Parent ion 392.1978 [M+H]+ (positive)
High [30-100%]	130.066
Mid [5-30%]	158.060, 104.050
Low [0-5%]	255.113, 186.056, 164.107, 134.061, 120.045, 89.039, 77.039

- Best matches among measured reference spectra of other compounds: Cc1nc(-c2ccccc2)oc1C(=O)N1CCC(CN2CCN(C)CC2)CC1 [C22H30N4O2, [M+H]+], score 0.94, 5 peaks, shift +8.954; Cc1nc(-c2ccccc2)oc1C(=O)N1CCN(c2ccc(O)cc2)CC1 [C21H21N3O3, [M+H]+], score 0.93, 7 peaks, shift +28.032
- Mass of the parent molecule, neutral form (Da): 391.1896
- Which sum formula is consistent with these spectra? C23H25N3O3
- Top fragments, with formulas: 158.060 C10H8NO+, 130.066 C9H8N+, 104.050 C7H6N+
- Degree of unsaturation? 13
- Structure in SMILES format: CCOc1ccccc1N1CCN(C(=O)c2oc(-c3ccccc3)nc2C)CC1
- Substance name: 1-(2-ethoxyphenyl)-4-(4-methyl-2-phenyl-1,3-oxazole-5-carbonyl)piperazine
- Which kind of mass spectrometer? Bruker timsTOF Pro 2
- Collision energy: 60 eV
- Collision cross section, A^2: 203.4
